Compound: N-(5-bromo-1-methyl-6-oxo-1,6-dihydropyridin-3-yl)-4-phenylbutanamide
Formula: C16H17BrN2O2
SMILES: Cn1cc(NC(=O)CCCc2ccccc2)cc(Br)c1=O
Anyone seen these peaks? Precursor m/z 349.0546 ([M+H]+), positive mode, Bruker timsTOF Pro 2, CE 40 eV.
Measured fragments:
s (> 30 %): [202.982]
m (5–30 %): [124.064	203.977	349.055]
w (≤ 5 %): [91.055	129.070	147.081	187.958]
Collision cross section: 168.5
